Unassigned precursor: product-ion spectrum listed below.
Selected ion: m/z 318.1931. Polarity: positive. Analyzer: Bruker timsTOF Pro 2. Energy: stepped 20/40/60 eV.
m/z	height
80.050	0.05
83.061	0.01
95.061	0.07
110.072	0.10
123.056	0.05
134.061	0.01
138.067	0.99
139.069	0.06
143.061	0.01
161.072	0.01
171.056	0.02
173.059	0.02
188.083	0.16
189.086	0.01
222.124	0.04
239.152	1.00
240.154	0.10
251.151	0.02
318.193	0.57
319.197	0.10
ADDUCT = [M+H]+
FRAGMENTS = 239.152 C11H19N4O2+, 222.124 C11H16N3O2+, 188.083 C10H10N3O+, 138.067 C6H8N3O+, 123.056 C6H7N2O+, 110.072 C5H8N3+, 95.061 C5H7N2+, 80.050 C5H6N+
FORMULA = C16H23N5O2
SMILES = COC1CCN(Cc2cn(C)nc2C(=O)NCc2ccc[nH]2)C1
